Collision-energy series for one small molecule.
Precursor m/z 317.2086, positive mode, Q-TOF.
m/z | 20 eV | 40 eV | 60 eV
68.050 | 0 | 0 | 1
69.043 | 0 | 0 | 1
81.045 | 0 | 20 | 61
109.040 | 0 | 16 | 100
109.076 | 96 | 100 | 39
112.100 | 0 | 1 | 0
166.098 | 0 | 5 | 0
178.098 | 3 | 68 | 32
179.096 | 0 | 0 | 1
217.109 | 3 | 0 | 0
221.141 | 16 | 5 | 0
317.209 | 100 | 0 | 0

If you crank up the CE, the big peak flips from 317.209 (C16H25N6O+) to 109.040 (C5H5N2O+).
adduct: [M+H]+
formula: C16H24N6O
name: 1-[(1-ethyl-1H-imidazol-2-yl)methyl]-4-(1-methyl-1H-pyrazole-5-carbonyl)-1,4-diazepane
smiles: CCn1ccnc1CN1CCCN(C(=O)c2ccnn2C)CC1
